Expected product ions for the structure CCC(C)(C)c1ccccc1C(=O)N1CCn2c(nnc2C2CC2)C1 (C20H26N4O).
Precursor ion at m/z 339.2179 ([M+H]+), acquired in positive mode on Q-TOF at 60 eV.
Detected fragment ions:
91.055(9);
105.070(4);
115.055(13) C9H7+;
117.070(7) C9H9+;
127.054(3) C10H7+;
128.062(10) C10H8+;
129.070(20) C10H9+;
131.086(3) C10H11+;
133.065(4);
136.087(8) C7H10N3+;
141.070(34) C11H9+;
142.078(100) C11H10+;
157.102(10) C12H13+;
163.098(16) C8H11N4+
